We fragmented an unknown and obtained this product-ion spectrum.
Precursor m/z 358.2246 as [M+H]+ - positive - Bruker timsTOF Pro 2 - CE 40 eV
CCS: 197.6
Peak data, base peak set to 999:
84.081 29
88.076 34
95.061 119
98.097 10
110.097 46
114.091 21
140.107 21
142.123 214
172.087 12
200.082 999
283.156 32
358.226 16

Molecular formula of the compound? C19H27N5O2. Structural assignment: COCCN1CCC(NC(=O)c2ccc(-n3nc(C)cc3C)nc2)CC1.
